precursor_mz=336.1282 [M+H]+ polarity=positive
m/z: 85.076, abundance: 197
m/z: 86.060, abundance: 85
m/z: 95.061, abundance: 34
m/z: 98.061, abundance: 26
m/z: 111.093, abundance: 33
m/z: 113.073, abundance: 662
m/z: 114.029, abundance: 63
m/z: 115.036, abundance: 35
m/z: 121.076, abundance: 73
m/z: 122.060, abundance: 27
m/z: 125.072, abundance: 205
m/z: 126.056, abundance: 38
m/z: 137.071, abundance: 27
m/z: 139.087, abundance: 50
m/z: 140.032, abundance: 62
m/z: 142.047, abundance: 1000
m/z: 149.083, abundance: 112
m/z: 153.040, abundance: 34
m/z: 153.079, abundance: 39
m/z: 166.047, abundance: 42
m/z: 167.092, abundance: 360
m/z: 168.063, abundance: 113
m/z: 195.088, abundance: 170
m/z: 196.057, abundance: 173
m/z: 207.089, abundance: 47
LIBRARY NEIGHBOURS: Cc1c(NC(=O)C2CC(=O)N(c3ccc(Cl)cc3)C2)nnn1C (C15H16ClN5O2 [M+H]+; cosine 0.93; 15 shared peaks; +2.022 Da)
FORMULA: C15H15F2N5O2
PRECURSOR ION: C15H16F2N5O2+
FRAGMENTS: 196.057 C10H8F2NO+; 195.088 C8H11N4O2+; 167.092 C7H11N4O+; 142.047 C7H6F2N+; 85.076 C4H9N2+
SMILES: Cc1c(NC(=O)C2CC(=O)N(c3cc(F)cc(F)c3)C2)nnn1C
NAME: 1-(3,5-difluorophenyl)-N-(1,5-dimethyl-1H-1,2,3-triazol-4-yl)-5-oxopyrrolidine-3-carboxamide
INSTRUMENT: Bruker timsTOF Pro 2
COLLISION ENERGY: 40 eV
